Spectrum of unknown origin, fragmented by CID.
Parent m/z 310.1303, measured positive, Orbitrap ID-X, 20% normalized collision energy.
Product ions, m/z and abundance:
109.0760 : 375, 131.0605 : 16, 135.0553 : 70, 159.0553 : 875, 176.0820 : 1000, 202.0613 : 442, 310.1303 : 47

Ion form [M+H]+; neutral M computed as 310.1303 - 1.0073 = 309.1230.
Mass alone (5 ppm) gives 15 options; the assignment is C16H15N5O2, error +1.5 ppm, RDBE 12.
Subformula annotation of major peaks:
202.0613 C10H8N3O2+, loss of C6H8N2
176.0820 C9H10N3O+, loss of C7H6N2O
159.0553 C9H7N2O+, loss of C7H9N3O
135.0553 C7H7N2O+, loss of C9H9N3O
109.0760 C6H9N2+, loss of C10H7N3O2
Suggested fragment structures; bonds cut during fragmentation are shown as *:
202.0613 *C(=O)NCc1nccnc1-c1ccco1
176.0820 *NCc1nccnc1-c1ccco1
159.0553 *Cc1nccnc1-c1ccco1
135.0553 *C(=O)NCc1cccnc1
Identified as c1ccoc1-c1nccnc1CNC(=O)NCc1cccnc1 (molecular formula C16H15N5O2).
